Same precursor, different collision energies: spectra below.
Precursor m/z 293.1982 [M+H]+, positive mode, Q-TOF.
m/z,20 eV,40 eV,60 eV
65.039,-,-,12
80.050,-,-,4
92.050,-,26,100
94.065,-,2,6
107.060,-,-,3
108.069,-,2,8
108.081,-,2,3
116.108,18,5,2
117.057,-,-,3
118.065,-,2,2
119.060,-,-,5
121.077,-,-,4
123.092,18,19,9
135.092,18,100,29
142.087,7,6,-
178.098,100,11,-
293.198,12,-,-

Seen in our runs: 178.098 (C9H12N3O+) tops the low-energy scan, 92.050 (C6H6N+) tops the high-energy scan.
1. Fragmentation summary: 178.098 C9H12N3O+; 135.092 C8H11N2+; 123.092 C7H11N2+; 116.108 C6H14NO+; 92.050 C6H6N+; 65.039 C5H5+
2. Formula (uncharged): C15H24N4O2
3. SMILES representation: CN(C)c1ncccc1CNC(=O)N1CCC(CO)CC1
